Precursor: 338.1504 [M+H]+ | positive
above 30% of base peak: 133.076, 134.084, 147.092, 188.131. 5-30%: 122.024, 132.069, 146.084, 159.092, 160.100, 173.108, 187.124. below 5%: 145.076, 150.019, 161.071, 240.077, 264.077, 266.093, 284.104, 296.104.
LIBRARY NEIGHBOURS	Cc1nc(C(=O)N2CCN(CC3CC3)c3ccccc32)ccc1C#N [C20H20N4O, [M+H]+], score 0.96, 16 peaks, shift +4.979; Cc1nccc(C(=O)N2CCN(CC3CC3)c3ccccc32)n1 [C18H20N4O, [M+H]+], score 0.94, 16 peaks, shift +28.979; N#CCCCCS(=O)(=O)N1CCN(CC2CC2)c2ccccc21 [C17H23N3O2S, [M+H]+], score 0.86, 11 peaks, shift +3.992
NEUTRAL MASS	337.1426
FORMULA	C19H19N3O3
SMILES	c1cccc2c1N(CC1CC1)CCN2C(=O)c1ccc(C(=O)O)cn1
INSTRUMENT	Bruker timsTOF Pro 2
COLLISION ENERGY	40 eV
CCS	182.3
